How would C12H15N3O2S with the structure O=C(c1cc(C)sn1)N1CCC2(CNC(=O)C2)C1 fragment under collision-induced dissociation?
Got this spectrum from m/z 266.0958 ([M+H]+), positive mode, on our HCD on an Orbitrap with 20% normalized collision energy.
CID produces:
strong (>30%): 144.0110 266.0959 [C12H16N3O2S+]
weak (<5%): 124.0753 [C7H10NO+] 248.0853 [C12H14N3OS+]
